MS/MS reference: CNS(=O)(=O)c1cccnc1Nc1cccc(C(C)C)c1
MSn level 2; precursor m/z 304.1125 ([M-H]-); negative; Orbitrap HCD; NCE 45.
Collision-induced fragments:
64.9697; 57 "HO2S-" / 91.9805; 10 "CH2NO2S-" / 93.9962; 15 "CH4NO2S-" / 108.0323; 21 / 134.0967; 16 "C9H12N-" / 157.0068; 14 "C5H5N2O2S-" / 209.1074; 17 "C14H13N2-" / 211.1231; 100 "C14H15N2-" / 224.1182; 16 / 225.1262; 40 / 240.1497; 17 / 304.1115; 57 "C15H18N3O2S-"
